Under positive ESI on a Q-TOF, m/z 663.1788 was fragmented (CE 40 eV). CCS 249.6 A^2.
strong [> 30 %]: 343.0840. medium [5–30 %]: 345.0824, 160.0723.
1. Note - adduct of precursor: [2M+Na]+
2. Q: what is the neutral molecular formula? C14H16N4O3S
3. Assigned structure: CC1CN(S(=O)(=O)c2ccc3c(c2)COC3)c2ncnn2C1
